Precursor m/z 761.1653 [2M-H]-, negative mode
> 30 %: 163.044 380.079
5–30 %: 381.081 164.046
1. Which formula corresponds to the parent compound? C15H18F3NO5S
2. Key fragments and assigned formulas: 163.044 C6H11O3S-
3. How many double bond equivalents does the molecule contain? 6
4. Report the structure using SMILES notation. O=C(O)C(NS(=O)(=O)CC1CCCCO1)c1cccc(C(F)(F)F)c1
5. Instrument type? Bruker timsTOF Pro 2
6. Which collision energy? 20 eV
7. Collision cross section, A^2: 253.2
